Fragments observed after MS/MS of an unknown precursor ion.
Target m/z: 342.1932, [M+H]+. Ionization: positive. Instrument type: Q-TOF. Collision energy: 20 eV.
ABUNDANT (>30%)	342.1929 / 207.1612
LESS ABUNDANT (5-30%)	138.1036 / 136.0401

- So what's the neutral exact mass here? 341.1852
- Calculated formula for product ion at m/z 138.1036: C7H12N3+
- Identify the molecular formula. C18H23N5O2
- Anyone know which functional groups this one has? amide; pyridine; pyrrolidine
- Output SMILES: N1(C(=O)Cn2ccccc2=O)CCCC1c1nnc2n1CCCCC2
